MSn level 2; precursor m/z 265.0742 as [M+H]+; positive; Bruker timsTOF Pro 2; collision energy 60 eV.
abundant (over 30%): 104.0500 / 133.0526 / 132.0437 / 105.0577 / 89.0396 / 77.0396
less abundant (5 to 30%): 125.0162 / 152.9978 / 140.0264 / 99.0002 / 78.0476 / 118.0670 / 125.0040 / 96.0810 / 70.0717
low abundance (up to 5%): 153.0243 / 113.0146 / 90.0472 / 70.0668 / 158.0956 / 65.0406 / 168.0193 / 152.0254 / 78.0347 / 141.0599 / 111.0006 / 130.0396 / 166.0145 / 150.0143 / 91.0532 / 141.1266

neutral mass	264.0666
candidate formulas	C10H16O6S (+0.6 ppm), C13H13ClN2O2 (+1.4 ppm), C12H13N2O3P (+2.1 ppm), C8H14Cl2N6 (+4.6 ppm), C9H6F2N8 (-5.4 ppm); 33 CHNOPSFCl formulas within 10 ppm
formula	C13H13ClN2O2
fragments	140.0264 C7H7ClN+, 132.0437 C8H6NO+, 125.0162 C7H6Cl+, 118.0670 C8H8N+, 105.0577 C7H7N+, 104.0500 C7H6N+, 89.0396 C7H5+, 77.0396 C6H5+
diagnostic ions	125.0162 = chlorobenzyl, 77.0396 = phenyl, 70.0668 = pyrrolinium (proline/pyrrolidine immonium)
smiles	N12CCCC1C(=O)N(c1ccc(C)c(Cl)c1)C2=O
